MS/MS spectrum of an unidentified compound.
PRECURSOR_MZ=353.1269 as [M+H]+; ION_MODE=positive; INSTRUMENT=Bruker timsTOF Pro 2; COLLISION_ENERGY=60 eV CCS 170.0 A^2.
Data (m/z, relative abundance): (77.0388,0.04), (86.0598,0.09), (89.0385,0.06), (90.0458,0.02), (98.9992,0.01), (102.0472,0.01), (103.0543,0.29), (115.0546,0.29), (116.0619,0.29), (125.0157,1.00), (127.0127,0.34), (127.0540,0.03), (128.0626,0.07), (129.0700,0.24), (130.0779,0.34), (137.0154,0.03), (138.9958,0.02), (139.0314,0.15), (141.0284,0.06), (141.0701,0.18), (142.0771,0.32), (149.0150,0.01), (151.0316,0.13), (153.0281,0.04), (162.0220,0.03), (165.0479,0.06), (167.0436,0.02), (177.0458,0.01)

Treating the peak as [M+H]+ leaves a neutral of 353.1269 - 1.0073 = 352.1196 Da.
90 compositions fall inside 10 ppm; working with C17H21ClN2O4 (+1.8 ppm; RDBE 8).
Interpreting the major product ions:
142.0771 C11H10+, loss of C6H12ClN2O4
130.0779 C10H10+, loss of C7H12ClN2O4
125.0157 C7H6Cl+, loss of C10H16N2O4; chlorobenzyl
116.0619 C9H8+, loss of C8H14ClN2O4
115.0546 C9H7+, loss of C8H15ClN2O4
Record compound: 4-[4-(2-chlorophenyl)oxane-4-carbonyl]morpholine-2-carboxamide [C17H21ClN2O4] NC(=O)C1CN(C(=O)C2(c3ccccc3Cl)CCOCC2)CCO1
